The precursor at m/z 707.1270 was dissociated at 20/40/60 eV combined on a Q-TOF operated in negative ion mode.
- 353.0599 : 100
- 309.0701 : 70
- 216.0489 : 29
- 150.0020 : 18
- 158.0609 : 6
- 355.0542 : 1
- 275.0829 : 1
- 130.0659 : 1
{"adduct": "[2M-H]-", "neutral_mass": "354.0674", "formula": "C18H14N2O4S", "fragments": "353.0599 C18H13N2O4S-, 309.0701 C17H13N2O2S-, 158.0609 C10H8NO-, 150.0020 C7H4NOS-", "smiles": "O=C(O)C1Cc2ccccc2CN1C(=O)c1cnc(-c2ccco2)s1"}
